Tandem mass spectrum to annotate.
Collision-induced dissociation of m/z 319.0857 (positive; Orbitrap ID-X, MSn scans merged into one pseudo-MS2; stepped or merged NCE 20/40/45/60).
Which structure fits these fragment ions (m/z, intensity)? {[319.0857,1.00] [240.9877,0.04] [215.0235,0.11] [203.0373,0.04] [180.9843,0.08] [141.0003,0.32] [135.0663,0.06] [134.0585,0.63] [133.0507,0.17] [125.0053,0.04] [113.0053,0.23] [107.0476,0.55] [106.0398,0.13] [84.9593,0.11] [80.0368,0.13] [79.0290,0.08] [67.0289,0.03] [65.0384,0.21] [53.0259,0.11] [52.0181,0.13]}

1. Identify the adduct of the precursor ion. [M+H]+
2. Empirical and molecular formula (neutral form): C14H14N4O3S
3. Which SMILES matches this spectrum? CCOc1ccccc1S(=O)(=O)Nc1cnc2ccnn2c1
